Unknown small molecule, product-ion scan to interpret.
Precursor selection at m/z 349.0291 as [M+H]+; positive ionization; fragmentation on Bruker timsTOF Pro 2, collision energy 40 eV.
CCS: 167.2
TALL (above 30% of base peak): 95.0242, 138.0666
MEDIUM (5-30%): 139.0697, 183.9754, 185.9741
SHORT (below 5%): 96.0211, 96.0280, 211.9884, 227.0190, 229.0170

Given [M+H]+, one obtains M = 349.0291 - 1.0073 = 348.0218 Da.
The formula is C14H13BrN4O2 (-1.0 ppm, RDBE 10).
Assign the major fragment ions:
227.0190 C9H12BrN2+, loss of C5H2N2O2
183.9754 C7H7BrN+, loss of C7H7N3O2
138.0666 C6H8N3O+, loss of C8H6BrNO
95.0242 C4H3N2O+, loss of C10H11BrN2O
Fragment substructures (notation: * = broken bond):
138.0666 *CCN(*)C(=O)c1cn[nH]c1
95.0242 *C(=O)c1cn[nH]c1
Hence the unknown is O=C1NCCN(C(=O)c2cn[nH]c2)C1c1ccccc1Br, corresponding to C14H13BrN4O2.
